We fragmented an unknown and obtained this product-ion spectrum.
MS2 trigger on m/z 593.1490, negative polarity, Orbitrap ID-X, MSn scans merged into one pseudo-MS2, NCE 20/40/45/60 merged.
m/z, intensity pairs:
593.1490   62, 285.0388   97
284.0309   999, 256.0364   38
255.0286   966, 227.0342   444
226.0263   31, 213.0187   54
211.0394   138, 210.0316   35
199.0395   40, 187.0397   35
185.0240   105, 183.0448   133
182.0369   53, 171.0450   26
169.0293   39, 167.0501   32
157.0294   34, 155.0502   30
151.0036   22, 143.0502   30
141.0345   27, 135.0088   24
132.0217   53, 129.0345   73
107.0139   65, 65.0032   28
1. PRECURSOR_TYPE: [M-H]-
2. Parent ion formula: C27H29O15-
3. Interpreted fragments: 285.0388 C15H9O6-; 284.0309 C15H8O6-; 256.0364 C14H8O5-; 255.0286 C14H7O5-; 132.0217 C8H4O2-; 107.0139 C6H3O2-
4. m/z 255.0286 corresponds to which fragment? C14H7O5-
5. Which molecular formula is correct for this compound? C27H30O15
6. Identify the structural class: Phenylpropanoids and polyketides > Flavonoids > Flavonoid glycosides
7. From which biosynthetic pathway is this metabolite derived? Shikimates and Phenylpropanoids / Flavonoids
8. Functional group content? phenol, alcohol, glycoside, benzene ring
9. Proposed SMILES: CC1OC(OC2C(Oc3cc(O)c4c(=O)c(O)c(-c5ccc(O)cc5)oc4c3)OC(CO)C(O)C2O)C(O)C(O)C1O
10. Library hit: kaempferol-7-O-hexosyl(1-2)deoxyhexoside
